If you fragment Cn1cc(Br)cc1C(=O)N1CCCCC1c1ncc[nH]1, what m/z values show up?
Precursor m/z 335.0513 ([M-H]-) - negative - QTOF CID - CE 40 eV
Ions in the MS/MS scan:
- big peaks: 78.9190 [Br-], 117.0450 [C7H5N2-], 133.0770 [C8H9N2-], 157.9603 [C5H5BrN-], 200.9669 [C6H6BrN2O-]
- mid-size peaks: 106.0535 [C6H6N2-], 131.0612 [C8H7N2-], 176.0828 [C9H10N3O-], 335.0502 [C14H16BrN4O-]
- small peaks: 119.0595 [C7H7N2-], 121.0778 [C7H9N2-], 186.9514 [C5H4BrN2O-]
CCS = 169.3
